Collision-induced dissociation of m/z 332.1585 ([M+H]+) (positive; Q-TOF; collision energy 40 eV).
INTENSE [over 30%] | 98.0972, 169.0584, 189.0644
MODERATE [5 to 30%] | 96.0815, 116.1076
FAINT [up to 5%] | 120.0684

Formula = C15H20F3N3O2
Smiles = O=C(C1CCc2[nH]nc(C(F)(F)F)c2C1)N1CCCC(O)CC1
Name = 1-[3-(trifluoromethyl)-4,5,6,7-tetrahydro-1H-indazole-5-carbonyl]azepan-4-ol
